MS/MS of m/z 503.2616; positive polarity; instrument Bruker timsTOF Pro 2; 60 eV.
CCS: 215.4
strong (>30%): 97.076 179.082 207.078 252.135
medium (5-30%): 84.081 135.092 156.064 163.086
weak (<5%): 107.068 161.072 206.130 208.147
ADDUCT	[2M+H]+
NEUTRAL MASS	251.1270
FORMULA	C12H17N3O3
FRAGMENTS	252.135 C12H18N3O3+; 207.078 C10H11N2O3+; 97.076 C5H9N2+
NAME	rac-(2R,3R)-1-ethyl-2-(1-ethyl-1H-imidazol-2-yl)-5-oxopyrrolidine-3-carboxylic acid
SMILES	CCN1C(=O)CC(C(=O)O)C1c1nccn1CC
